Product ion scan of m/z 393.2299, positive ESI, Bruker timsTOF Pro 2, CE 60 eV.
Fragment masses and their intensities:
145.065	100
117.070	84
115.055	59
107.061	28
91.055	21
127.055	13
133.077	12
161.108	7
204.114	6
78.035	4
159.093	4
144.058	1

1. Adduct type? [M+H]+
2. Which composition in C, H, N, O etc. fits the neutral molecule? C23H28N4O2
3. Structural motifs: aniline nitrogen; urea; benzene ring; pyridine; piperidine; furan
4. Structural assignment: CCN(C(=O)NC1CCN(c2ccccn2)CC1)C(C)c1cc2ccccc2o1
